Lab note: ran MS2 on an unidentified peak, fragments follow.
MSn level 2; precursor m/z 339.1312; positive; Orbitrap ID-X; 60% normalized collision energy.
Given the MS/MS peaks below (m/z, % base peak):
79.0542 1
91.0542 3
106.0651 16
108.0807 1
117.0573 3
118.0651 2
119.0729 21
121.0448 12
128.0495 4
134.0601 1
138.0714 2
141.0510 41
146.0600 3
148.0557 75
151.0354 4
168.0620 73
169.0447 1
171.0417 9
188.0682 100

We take [M+H]+, so the intact neutral weighs 339.1312 - 1.0073 = 338.1239 Da.
How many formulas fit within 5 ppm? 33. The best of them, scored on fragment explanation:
C17H17F3N2O2 -0.9 ppm, 100%
C10H17F3N8S -2.9 ppm, 98%
C12H15FN8O3 -3.5 ppm, 88%
C10H14F4N8O +3.7 ppm, 99%
In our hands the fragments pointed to C17H17F3N2O2: -0.9 ppm, RDBE 9.
Explaining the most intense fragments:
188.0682 C9H9F3N+, loss of C8H9NO2
171.0417 C9H6F3+, loss of C8H12N2O2
168.0620 C9H8F2N+, loss of C8H10FNO2
151.0354 C9H5F2+, loss of C8H13FN2O2
141.0510 C8H7F2+, loss of C9H11FN2O2
119.0729 C8H9N+, loss of C9H9F3NO2
117.0573 C8H7N+, loss of C9H11F3NO2
106.0651 C7H8N+, loss of C10H10F3NO2
Suggested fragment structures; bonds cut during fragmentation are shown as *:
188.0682 *NCC(*)c1ccc(C(F)(F)F)cc1
171.0417 *CC(*)c1ccc(C(F)(F)F)cc1
106.0651 *Nc1ccc(C)cc1
Verdict: Cc1ccc(NC(=O)NCC(O)c2ccc(C(F)(F)F)cc2)cc1 (formula C17H17F3N2O2).
